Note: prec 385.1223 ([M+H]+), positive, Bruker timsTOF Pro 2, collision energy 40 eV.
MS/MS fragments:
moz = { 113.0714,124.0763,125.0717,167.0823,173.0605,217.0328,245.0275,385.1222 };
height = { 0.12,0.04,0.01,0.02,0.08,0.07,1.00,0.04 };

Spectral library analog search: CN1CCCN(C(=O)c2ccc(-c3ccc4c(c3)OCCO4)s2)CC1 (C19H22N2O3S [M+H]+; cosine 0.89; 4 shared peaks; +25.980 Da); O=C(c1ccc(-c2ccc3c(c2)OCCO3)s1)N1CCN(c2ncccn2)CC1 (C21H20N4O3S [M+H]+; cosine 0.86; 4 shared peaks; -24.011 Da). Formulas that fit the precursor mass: C20H20N2O4S (+1.7 ppm), C10H18F2N8O4S (+2.7 ppm), C16H20N2O9 (-4.8 ppm); 153 CHNOPSFCl formulas within 10 ppm. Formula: C20H20N2O4S. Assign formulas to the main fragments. 245.0275 C13H9O3S+; 217.0328 C12H9O2S+; 124.0763 C7H10NO+; 113.0714 C5H9N2O+. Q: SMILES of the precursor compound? O=C1CC2(CCN(C(=O)c3ccc(-c4ccc5c(c4)OCCO5)s3)C2)CN1.
